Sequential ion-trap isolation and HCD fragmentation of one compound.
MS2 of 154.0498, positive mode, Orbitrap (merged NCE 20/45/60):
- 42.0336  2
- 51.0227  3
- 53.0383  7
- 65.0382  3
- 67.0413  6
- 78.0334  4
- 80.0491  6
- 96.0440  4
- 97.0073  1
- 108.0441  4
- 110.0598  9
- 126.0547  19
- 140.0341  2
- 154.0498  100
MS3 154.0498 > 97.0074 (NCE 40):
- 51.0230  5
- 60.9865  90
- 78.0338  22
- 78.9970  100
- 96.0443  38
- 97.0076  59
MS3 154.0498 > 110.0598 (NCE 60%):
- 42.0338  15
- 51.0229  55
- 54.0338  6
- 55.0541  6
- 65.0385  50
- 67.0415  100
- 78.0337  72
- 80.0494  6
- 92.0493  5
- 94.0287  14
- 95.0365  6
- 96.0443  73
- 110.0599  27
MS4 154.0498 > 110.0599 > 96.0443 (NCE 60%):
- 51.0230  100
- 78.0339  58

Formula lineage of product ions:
C7H8NO3+ -(CO2)-> C6H8NO+ -(CH2)-> C5H6NO+
- What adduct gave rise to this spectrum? [M+H]+
- Top-ranked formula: C7H7NO3
- Which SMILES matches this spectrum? O=C(O)c1ccc(=O)n(C)c1
